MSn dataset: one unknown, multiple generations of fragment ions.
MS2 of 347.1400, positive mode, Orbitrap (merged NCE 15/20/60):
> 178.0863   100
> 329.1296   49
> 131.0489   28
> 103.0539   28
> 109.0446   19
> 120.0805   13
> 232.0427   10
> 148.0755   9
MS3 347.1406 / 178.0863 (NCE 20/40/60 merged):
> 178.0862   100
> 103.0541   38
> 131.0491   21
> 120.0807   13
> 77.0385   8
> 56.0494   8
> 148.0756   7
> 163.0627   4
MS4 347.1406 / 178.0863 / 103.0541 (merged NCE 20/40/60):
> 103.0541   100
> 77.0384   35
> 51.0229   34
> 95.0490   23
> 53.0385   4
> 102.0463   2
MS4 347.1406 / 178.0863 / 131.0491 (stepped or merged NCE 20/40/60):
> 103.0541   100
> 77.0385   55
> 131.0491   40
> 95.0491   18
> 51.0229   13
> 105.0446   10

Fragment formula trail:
C18H20FN2O4+, minus C8H8FNO2 gives C10H12NO2+, minus C2H5NO2 gives C8H7+
C18H20FN2O4+, minus C8H8FNO2 gives C10H12NO2+, minus CH5NO gives C9H7O+
Note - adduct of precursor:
[M+H]+
What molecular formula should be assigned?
C18H19FN2O4
Putative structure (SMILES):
CC(O)(CNC(=O)NCc1ccc(F)cc1)c1ccc2c(c1)OCO2
